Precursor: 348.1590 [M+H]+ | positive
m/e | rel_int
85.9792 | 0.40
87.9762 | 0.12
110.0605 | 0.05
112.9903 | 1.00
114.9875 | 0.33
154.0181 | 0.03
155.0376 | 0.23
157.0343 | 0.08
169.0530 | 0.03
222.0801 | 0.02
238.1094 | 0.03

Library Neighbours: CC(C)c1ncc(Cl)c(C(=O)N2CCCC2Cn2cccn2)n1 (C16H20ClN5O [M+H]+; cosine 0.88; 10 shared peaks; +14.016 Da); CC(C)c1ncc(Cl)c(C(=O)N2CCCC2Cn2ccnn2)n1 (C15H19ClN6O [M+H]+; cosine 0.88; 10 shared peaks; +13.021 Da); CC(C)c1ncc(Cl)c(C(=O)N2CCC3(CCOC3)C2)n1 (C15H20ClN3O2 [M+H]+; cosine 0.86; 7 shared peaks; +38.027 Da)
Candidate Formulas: C17H22ClN5O (+1.3 ppm), C20H20F3NO (+5.8 ppm), C12H28ClFN3O3P (-6.8 ppm), C14H25F4NO2S (-7.2 ppm); 59 CHNOPSFCl formulas within 10 ppm
Formula: C17H22ClN5O
Precursor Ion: C17H23ClN5O+
Fragments: 155.0376 C7H8ClN2+; 112.9903 C4H2ClN2+; 110.0605 C6H8NO+
Rdbe: 9
Groups: amide, pyrrolidine, pyrazole, pyrimidine, aryl chloride
Name: 5-chloro-4-{2-[(4-methyl-1H-pyrazol-1-yl)methyl]pyrrolidine-1-carbonyl}-2-(propan-2-yl)pyrimidine
Smiles: Cc1cnn(CC2CCCN2C(=O)c2nc(C(C)C)ncc2Cl)c1
Instrument: Bruker timsTOF Pro 2
Collision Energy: 60 eV
Ccs: 185.4
